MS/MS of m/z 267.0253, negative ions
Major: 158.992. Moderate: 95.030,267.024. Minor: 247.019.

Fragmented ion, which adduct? [M-H]-
Candidate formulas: C11H9FN2O3S (+2.9 ppm), C7H8F3N4O2P (-4.2 ppm), C5H11F3N2O5S (-5.6 ppm), C8H7F3N2O5 (+7.0 ppm), C13H7F3O3 (-8.0 ppm); 48 CHNOPSFCl formulas within 10 ppm
Which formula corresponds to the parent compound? C11H9FN2O3S
Major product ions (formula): 158.992 C6H4FO2S-, 95.030 C6H4F-
Which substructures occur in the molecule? sulfonamide, benzene ring, pyridine, aryl fluoride
Connectivity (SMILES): c1(S(=O)(=O)Nc2cccnc2O)ccccc1F
Instrument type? Bruker timsTOF Pro 2
Collision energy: 20 eV
CCS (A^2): 150.8
